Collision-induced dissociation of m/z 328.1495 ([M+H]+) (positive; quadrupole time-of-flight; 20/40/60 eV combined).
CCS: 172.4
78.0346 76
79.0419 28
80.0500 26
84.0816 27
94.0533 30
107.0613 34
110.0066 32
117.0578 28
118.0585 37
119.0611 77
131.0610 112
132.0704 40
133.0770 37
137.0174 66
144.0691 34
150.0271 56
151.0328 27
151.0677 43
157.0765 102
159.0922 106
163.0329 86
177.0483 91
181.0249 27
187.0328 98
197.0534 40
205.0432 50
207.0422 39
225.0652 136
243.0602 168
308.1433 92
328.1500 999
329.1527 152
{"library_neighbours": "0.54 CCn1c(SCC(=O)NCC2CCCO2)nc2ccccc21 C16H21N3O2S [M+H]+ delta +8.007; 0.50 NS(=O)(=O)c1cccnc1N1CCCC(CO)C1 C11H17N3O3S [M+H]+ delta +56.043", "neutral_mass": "327.1417", "formula": "C15H22FN3O2S", "precursor_ion": "C15H23FN3O2S+", "fragments": "308.1433 C15H22N3O2S+; 243.0602 C10H12FN2O2S+; 205.0432 C10H9N2OS+; 177.0483 C9H9N2S+; 163.0329 C8H7N2S+; 159.0922 C10H11N2+; 157.0765 C10H9N2+; 151.0677 C8H8FN2+", "groups": "sulfonamide, pyridine, piperidine", "smiles": "C1CCCN(S(=O)(=O)c2cccnc2N2CCCC(F)C2)C1"}
